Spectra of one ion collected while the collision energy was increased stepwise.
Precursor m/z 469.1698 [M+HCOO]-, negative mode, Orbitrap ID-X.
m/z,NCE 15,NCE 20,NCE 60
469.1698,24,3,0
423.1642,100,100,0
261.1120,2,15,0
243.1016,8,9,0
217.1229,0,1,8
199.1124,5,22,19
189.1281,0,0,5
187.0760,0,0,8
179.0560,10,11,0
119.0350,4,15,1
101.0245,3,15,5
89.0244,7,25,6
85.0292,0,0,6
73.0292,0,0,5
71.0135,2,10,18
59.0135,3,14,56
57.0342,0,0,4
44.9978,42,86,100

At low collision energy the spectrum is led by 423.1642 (C21H27O9-); at high energy, 44.9978 (CHO2-) takes over.
FRAGMENTS: 423.1642 C21H27O9-, 261.1120 C15H17O4-, 199.1124 C14H15O-, 179.0560 C6H11O6-, 119.0350 C4H7O4-, 101.0245 C4H5O3-, 89.0244 C3H5O3-, 71.0135 C3H3O2-
FORMULA: C21H28O9
NAME: Crepidiaside B
SMILES: CC1C(=O)OC2C3C(COC4OC(CO)C(O)C(O)C4O)=CC(=O)C3=C(C)CCC12
